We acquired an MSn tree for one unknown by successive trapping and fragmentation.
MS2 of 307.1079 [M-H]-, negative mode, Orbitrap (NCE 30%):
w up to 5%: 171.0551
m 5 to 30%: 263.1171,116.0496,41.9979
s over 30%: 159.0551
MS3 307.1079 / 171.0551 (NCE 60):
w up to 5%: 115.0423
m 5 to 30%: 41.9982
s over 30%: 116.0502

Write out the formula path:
C18H15N2O3-, minus C8H8O2 gives C10H7N2O-
Question: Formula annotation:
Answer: C18H16N2O3
Question: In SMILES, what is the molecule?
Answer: O=C(NC(Cc1ccccc1)C(=O)O)c1cc2ccccc2[nH]1
